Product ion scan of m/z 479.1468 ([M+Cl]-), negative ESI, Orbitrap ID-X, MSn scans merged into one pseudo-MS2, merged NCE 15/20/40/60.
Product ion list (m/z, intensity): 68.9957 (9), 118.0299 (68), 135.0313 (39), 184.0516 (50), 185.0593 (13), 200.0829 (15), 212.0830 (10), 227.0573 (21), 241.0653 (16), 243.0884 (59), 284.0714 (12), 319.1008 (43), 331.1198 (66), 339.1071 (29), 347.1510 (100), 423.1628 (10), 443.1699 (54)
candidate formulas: C23H23F3N4O2 (+0.2 ppm), C18H21FN10O3 (-1.8 ppm), C24H28O8 (-2.3 ppm), C14H30Cl2F4N6O (-4.6 ppm); 101 CHNOPSFCl formulas within 5 ppm
formula: C23H23F3N4O2
groups: amide; methoxy; benzene ring; pyrazole; trifluoromethyl
smiles: COc1ccc(C2CC(C(F)(F)F)n3ncc(C(=O)NCCc4ccccc4)c3N2)cc1
